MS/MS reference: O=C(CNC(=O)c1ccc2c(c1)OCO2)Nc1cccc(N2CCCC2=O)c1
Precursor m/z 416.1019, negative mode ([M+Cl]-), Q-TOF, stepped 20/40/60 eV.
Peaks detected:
**abundant (over 30%)** 380.1246
**less abundant (5 to 30%)** 175.0872; 204.0298
**low abundance (up to 5%)** 175.0283; 416.1005; 120.0206; 160.0381
Collision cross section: 257.7
